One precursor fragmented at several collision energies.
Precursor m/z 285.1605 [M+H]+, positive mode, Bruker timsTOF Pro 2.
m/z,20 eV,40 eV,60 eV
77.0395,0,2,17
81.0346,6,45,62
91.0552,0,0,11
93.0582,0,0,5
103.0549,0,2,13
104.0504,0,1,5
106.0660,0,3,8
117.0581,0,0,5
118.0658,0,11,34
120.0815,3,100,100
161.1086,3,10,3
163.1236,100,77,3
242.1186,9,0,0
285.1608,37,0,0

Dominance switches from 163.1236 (C10H15N2+) to 120.0815 (C8H10N+) across the collision energy range.
FORMULA: C17H20N2O2
SMILES: O=C(CCc1ccco1)N1CCN(c2ccccc2)CC1
